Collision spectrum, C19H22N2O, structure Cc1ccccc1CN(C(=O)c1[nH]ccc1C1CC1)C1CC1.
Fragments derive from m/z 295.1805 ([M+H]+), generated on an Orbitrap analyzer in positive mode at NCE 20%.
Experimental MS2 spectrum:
dominant | 162.1279 / 105.0699
intermediate | 212.1438 / 295.1812 / 134.0602 / 106.0652
minor | 145.1013 / 160.1123 / 238.1233
